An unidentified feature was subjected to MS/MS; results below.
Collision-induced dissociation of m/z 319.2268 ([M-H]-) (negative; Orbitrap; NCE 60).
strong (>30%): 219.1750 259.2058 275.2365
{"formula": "C20H32O3", "smiles": "CC1=C(CCC(C)CC(=O)O)C2(C)CCCC(C)(C)C2CC1=O"}
